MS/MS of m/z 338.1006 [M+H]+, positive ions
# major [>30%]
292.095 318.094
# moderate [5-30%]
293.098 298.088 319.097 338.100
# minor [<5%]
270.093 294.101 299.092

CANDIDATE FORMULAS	C17H14F3NO3 (+2.2 ppm), C15H16F5NS (+2.9 ppm), C9H13F2N7O5 (-3.9 ppm), C11H19ClF3NO5 (+8.7 ppm); 82 CHNOPSFCl formulas within 10 ppm
FORMULA	C17H14F3NO3
NEUTRAL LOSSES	FH (hydrogen fluoride) to 318.094, CH2O2 (formic acid (or H2O + CO)) to 292.095
SMILES	O=C(O)Cc1cccc(NC(=O)Cc2ccccc2C(F)(F)F)c1
INSTRUMENT	Bruker timsTOF Pro 2
COLLISION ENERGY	20 eV
CCS	170.6
